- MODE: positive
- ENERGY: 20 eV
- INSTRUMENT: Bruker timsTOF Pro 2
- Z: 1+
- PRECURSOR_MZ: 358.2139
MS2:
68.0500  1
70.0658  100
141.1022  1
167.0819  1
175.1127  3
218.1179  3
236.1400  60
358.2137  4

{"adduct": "[M+H]+", "formula": "C20H27N3O3", "fragments": "236.1400 C12H18N3O2+; 175.1127 C12H15O+; 70.0658 C4H8N+", "diagnostic_ions": "70.0658 = pyrrolinium (proline/pyrrolidine immonium)", "groups": "urea, benzene ring, pyrrolidine", "smiles": "CCOc1ccc(C2CCCN2C(=O)NCc2cc(C(C)C)no2)cc1"}
